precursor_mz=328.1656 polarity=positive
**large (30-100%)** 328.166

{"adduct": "[M+H]+", "candidate_formulas": "C18H21N3O3 (+0.1 ppm), C13H24F3N3OS (-2.7 ppm), C13H21F4N3O2 (+4.1 ppm); 19 CHNOPSFCl formulas within 5 ppm", "formula": "C18H21N3O3", "smiles": "C1COC(c2nnc3n2CC(C(=O)OC)CC3)C1c1ccccc1", "instrument": "Orbitrap ID-X", "collision_energy": "20% (normalized)"}
